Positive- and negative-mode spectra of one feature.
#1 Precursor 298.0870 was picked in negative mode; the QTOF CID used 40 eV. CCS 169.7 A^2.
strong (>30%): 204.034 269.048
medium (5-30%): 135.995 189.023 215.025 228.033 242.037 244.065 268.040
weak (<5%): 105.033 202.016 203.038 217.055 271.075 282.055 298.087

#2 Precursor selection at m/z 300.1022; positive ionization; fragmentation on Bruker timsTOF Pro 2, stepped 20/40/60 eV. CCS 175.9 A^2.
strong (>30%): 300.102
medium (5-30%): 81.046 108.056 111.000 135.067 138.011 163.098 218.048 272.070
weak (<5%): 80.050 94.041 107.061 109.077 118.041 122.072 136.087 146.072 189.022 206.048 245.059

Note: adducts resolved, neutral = 299.0943 from 298.0870 as [M-H]-, 299.0949 from 300.1022 as [M+H]+.
Which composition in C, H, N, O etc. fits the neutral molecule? C15H14ClN5
MS2 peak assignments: from the [M+H]+ precursor, 272.070 C13H11ClN5+; 111.000 C6H4Cl+; 108.056 C5H6N3+; 94.041 C4H4N3+; 81.046 C4H5N2+
Proposed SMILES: c1(Cl)cccc(-c2nccc(Nc3cnn(CC)c3)n2)c1
What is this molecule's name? 2-(3-chlorophenyl)-N-(1-ethyl-1H-pyrazol-4-yl)pyrimidin-4-amine
